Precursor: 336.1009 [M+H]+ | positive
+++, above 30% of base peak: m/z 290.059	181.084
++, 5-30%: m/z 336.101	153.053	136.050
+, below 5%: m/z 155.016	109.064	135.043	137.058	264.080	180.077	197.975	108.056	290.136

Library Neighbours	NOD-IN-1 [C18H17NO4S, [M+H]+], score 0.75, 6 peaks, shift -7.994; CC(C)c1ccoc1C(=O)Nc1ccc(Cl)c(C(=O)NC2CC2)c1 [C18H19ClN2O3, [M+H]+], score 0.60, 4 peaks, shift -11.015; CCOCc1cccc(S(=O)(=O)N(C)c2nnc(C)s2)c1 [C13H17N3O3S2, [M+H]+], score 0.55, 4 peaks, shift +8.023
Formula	C15H17N3O4S
Fragments	290.059 C13H12N3O3S+; 181.084 C8H11N3O2+; 155.016 C7H7O2S+; 153.053 C6H7N3O2+; 136.050 C6H6N3O+
Neutral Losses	C2H6O (ethanol) to 290.059
Smiles	CCOC(=O)c1cnn2c1N(S(=O)(=O)c1cccc(C)c1)CC2
Instrument	Orbitrap ID-X
Collision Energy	NCE 20
